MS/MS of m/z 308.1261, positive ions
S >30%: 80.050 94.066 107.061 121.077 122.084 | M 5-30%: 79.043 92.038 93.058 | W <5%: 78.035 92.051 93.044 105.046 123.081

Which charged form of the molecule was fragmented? [M+H]+
Formulas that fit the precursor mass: C15H13N7O (+2.2 ppm), C14H17N3O5 (+6.5 ppm), C11H19ClFN5O2 (-7.5 ppm); 39 CHNOPSFCl formulas within 10 ppm
Write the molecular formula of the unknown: C15H13N7O
Formula, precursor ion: C15H14N7O+
Fragment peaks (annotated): 122.084 C7H10N2+; 121.077 C7H9N2+; 107.061 C6H7N2+; 80.050 C5H6N+; 79.043 C5H5N+
Resolved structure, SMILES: n1oc(-c2ccnc(N(C)C)c2)nc1-c1cnc2cnccn12
Instrument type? Bruker timsTOF Pro 2
Collision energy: 60 eV
CCS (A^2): 179.8
